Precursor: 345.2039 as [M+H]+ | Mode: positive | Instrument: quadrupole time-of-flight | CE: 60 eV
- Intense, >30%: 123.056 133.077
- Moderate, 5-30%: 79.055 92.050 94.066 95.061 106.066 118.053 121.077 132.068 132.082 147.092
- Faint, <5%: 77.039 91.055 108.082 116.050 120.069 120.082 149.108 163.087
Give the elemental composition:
C17H24N6O2
Functional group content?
amide; lactam; pyrazole
Structure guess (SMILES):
Cc1cc(C(=O)NCC2CCC(=O)N(C)C2c2cnn(C)c2)nn1C
